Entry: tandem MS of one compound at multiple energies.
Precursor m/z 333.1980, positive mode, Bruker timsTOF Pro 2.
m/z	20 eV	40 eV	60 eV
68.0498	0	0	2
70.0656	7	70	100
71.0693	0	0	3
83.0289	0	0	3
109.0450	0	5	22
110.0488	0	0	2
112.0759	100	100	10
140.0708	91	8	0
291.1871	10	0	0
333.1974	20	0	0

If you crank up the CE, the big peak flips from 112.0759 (C6H10NO+) to 70.0656 (C4H8N+).
Ion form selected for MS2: [M+H]+. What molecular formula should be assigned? C19H25FN2O2. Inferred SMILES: CC(=O)N1CCCC1C(=O)NCC1(c2ccc(F)cc2)CCCC1.
